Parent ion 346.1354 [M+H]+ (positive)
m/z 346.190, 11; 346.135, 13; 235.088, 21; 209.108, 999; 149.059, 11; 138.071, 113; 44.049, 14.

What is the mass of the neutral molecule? 345.1289
Formulas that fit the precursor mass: C18H17F2N3O2 (-2.2 ppm), C13H20FN5O3S (+3.0 ppm), C13H15N9O3 (-4.8 ppm), C13H20F5N3S (-4.9 ppm); 36 CHNOPSFCl formulas within 5 ppm
Suggest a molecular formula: C18H17F2N3O2
Report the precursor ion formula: C18H18F2N3O2+
Which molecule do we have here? 3-[1-(4-FLUORO-3-METHYLPHENYL)-2-OXOPYRROLIDIN-3-YL]-1-(4-FLUOROPHENYL)UREA
Which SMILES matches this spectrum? Cc1cc(N2CCC(NC(=O)Nc3ccc(F)cc3)C2=O)ccc1F
Instrument: Orbitrap ID-X
Collision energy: NCE 20%
